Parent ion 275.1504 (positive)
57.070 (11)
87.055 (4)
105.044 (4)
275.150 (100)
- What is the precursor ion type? [M+H]+
- Composition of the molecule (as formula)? C14H18N4O2
- For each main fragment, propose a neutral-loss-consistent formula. 57.070 C4H9+
- Is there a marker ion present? 57.070 = butyl cation
- Give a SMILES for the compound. CC(NC(=O)C(C)(C)C)c1nc(-c2ccncc2)no1
- Instrument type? Orbitrap ID-X
- CE: NCE 20%
